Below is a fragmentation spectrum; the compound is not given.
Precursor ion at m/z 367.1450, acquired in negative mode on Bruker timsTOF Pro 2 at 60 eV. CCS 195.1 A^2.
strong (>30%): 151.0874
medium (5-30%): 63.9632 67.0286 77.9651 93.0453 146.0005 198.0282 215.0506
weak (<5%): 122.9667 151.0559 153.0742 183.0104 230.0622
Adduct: [M-H]-
How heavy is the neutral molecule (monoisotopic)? 368.1518
Precursor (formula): C16H23N4O4S-
Write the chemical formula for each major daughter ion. 151.0874 C8H11N2O-; 93.0453 C5H5N2-; 77.9651 NO2S-; 67.0286 C3H3N2-; 63.9632 O2S-
Annotate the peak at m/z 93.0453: C5H5N2-
Which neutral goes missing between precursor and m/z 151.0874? C8H12N2O3S
Neutral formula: C16H24N4O4S
RDB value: 7
Which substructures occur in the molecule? lactam; sulfonamide; pyrazole
Can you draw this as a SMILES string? O=C1CCC(NS(=O)(=O)c2cnn(C3CCOCC3)c2)C2(CCC2)N1
